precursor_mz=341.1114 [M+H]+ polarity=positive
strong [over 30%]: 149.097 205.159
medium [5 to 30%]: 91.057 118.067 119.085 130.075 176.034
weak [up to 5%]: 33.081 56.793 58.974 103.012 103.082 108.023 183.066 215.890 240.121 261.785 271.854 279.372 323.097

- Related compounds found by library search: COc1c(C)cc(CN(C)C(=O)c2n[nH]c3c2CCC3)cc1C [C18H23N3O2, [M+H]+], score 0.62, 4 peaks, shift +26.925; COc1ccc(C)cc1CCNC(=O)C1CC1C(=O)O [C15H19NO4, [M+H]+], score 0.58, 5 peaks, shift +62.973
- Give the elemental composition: C16H15F3N2O3
- 2D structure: O=C(NCc1ccccc1CO)c1cccc(OCC(F)(F)F)n1
- MS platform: Bruker timsTOF Pro 2
- Energy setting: 20/40/60 eV combined
- CCS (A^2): 249.2
